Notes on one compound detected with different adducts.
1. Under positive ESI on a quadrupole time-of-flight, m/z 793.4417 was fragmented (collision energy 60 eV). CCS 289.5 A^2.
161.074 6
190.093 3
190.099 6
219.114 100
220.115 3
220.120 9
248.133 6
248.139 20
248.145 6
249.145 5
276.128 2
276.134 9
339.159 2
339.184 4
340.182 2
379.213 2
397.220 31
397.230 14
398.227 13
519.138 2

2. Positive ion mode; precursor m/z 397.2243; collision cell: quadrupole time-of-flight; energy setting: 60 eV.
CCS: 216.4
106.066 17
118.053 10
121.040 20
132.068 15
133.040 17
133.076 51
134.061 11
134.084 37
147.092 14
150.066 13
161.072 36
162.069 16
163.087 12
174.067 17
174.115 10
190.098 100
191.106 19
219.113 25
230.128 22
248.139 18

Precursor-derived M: 396.2172 from 793.4417 as [2M+H]+, 396.2170 from 397.2243 as [M+H]+.
formula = C22H28N4O3
fragments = from the [2M+H]+ precursor, 276.134 C14H18N3O3+; 248.139 C13H18N3O2+; 219.114 C12H15N2O2+; 190.099 C10H12N3O+
smiles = CCc1ccccc1NC(=O)CNC(=O)c1ccc(N2CC(C)OC(C)C2)nc1
name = 2-{[6-(2,6-dimethylmorpholin-4-yl)pyridin-3-yl]formamido}-N-(2-ethylphenyl)acetamide
